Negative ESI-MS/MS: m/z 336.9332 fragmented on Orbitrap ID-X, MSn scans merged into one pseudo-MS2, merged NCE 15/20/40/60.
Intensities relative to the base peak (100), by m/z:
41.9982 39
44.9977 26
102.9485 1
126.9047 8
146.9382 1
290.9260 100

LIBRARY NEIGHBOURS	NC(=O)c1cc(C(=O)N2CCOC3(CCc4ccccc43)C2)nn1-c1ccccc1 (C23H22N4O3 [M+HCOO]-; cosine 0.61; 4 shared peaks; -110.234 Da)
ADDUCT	[M+HCOO]-
FORMULA	C7H5IN2O3
PRECURSOR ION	C8H6IN2O5-
FRAGMENTS	290.9260 C7H4IN2O3-, 126.9047 I-, 41.9982 CNO-
DIAGNOSTIC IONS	126.9047 = iodide; 41.9982 = cyanate
RDBE	6
CLASS	Benzenoids > Benzene and substituted derivatives > Benzoic acids and derivatives
SMILES	NC(=O)c1ccc(I)c([N+](=O)[O-])c1
NAME	4-Iodo-3-nitrobenzamide
